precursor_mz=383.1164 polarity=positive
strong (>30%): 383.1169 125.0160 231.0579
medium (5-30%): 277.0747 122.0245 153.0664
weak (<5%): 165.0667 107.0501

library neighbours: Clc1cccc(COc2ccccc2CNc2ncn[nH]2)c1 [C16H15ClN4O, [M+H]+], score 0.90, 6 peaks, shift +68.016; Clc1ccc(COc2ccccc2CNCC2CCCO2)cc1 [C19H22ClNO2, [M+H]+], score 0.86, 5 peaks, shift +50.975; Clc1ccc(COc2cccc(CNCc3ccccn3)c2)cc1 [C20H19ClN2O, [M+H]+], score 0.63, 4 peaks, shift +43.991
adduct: [M+H]+
neutral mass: 382.1084
candidate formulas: C15H22F3N2O2PS (-0.1 ppm), C21H19ClN2O3 (+1.8 ppm), C16H17ClF2N6O (-7.6 ppm), C25H19O2P (-8.2 ppm), C12H20F2N6O2S2 (+8.9 ppm); 157 CHNOPSFCl formulas within 10 ppm
formula: C21H19ClN2O3
fragments: 277.0747 C14H14ClN2O2+, 165.0667 C8H9N2O2+, 153.0664 C7H9N2O2+, 125.0160 C7H6Cl+, 122.0245 C6H4NO2+, 107.0501 C7H7O+
smiles: CN(Cc1ccc(O)cc1)C(=O)c1ccc(=O)n(Cc2ccccc2Cl)c1
name: 1-[(2-chlorophenyl)methyl]-N-[(4-hydroxyphenyl)methyl]-N-methyl-6-oxo-1,6-dihydropyridine-3-carboxamide
instrument: Bruker timsTOF Pro 2
collision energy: 20 eV
ccs: 186.8
